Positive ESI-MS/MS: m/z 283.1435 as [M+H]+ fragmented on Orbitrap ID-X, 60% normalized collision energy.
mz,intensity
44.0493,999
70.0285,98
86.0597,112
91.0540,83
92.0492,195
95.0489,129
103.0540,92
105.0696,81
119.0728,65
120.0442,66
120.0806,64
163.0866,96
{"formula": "C17H18N2O2", "smiles": "O=C(Nc1ccccc1)N1CCOCC1c1ccccc1"}
